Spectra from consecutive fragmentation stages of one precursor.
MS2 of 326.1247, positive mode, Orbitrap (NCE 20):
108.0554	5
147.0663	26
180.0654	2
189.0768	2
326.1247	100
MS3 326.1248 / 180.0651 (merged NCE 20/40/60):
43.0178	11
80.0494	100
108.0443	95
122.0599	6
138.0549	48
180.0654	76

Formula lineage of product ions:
C16H16N5O3+, minus C7H6N4 gives C9H10NO3+
adduct: [M+H]+
formula: C16H15N5O3
name: N-(2H-1,3-BENZODIOXOL-5-YL)-3-({IMIDAZO[1,2-A]PYRAZIN-3-YL}AMINO)PROPANAMIDE
smiles: O=C(CCNc1cnc2cnccn12)Nc1ccc2c(c1)OCO2
